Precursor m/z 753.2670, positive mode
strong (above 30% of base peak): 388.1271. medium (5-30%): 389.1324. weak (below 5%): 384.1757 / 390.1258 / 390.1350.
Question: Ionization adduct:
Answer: [2M+Na]+
Question: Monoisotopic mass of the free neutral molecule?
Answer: 365.1376
Question: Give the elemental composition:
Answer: C20H19N3O4
Question: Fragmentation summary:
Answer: 388.1271 C20H19N3NaO4+
Question: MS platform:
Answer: Bruker timsTOF Pro 2
Question: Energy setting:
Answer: stepped 20/40/60 eV
Question: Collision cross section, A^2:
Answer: 263.6
